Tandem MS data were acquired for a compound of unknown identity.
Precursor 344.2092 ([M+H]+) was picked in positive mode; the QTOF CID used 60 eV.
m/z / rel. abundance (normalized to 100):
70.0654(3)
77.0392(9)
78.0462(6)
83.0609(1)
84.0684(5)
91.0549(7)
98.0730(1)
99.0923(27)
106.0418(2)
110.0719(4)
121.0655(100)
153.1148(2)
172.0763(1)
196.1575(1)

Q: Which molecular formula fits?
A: C18H25N5O2
Q: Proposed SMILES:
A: CCc1nc(CN2CCN(C(=O)Cc3ccc(OC)cc3)CC2)n[nH]1
Q: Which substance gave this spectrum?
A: 1-{4-[(5-ethyl-1H-1,2,4-triazol-3-yl)methyl]piperazin-1-yl}-2-(4-methoxyphenyl)ethan-1-one
